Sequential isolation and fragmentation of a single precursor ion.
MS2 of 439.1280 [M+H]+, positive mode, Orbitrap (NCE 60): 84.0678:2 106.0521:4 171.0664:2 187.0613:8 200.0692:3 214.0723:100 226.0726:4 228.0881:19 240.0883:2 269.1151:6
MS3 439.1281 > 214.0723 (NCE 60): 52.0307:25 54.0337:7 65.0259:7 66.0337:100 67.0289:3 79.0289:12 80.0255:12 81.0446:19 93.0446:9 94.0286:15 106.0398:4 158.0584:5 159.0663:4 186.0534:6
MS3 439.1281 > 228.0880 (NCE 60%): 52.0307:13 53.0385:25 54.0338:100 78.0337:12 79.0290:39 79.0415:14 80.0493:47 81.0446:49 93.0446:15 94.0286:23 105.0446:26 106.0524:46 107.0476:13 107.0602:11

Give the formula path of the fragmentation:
C21H20ClN6O3+ -(C11H12ClNO2)-> C10H8N5O+
C21H20ClN6O3+ -(C10H10ClNO2)-> C11H10N5O+
1. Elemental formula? C21H19ClN6O3
2. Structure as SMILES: O=C(COc1ccc(Cl)cc1)N1CCN(c2ccc3nnc(-c4ccco4)n3n2)CC1
